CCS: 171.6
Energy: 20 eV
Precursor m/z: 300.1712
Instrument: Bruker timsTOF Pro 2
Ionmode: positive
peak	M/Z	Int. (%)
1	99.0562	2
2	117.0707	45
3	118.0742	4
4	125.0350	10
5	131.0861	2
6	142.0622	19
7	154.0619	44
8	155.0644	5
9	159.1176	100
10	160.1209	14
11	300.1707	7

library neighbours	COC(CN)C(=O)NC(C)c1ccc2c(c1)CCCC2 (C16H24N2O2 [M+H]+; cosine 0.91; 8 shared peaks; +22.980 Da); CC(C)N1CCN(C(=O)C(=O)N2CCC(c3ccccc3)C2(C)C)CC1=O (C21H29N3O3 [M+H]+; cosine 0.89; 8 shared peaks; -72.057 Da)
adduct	[M+H]+
neutral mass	299.1634
formula	C17H21N3O2
fragments	159.1176 C12H15+; 154.0619 C6H8N3O2+; 142.0622 C5H8N3O2+; 125.0350 C5H5N2O2+; 117.0707 C9H9+
groups	urea; benzene ring; pyrrolidine
name	2,2-dimethyl-N-(5-methyl-1,2-oxazol-3-yl)-3-phenylpyrrolidine-1-carboxamide
smiles	Cc1cc(NC(=O)N2CCC(c3ccccc3)C2(C)C)no1
